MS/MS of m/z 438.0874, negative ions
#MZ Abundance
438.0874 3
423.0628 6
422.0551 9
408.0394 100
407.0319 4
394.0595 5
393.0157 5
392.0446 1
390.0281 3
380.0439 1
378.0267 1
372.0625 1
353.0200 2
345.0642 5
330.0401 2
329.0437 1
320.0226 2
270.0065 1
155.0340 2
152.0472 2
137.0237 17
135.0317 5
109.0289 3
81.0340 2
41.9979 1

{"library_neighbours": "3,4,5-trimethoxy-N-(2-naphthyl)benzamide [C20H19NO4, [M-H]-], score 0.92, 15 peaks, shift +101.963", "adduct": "[M-H]-", "neutral_mass": "439.0935", "candidate_formulas": "C23H14ClN7O (-0.4 ppm), C22H18ClN3O5 (+2.7 ppm), C9H19F6N5O6S (-3.1 ppm), C17H15F6N3O4 (-4.6 ppm); 133 CHNOPSFCl formulas within 5 ppm", "formula": "C22H18ClN3O5", "smiles": "COc1cc(C(=O)Nc2ccc(Cl)c(-c3nc4ncccc4o3)c2)cc(OC)c1OC", "name": "N-(4-chloro-3-[1,3]oxazolo[4,5-b]pyridin-2-ylphenyl)-3,4,5-trimethoxybenzamide", "instrument": "Orbitrap ID-X", "collision_energy": "NCE 45"}
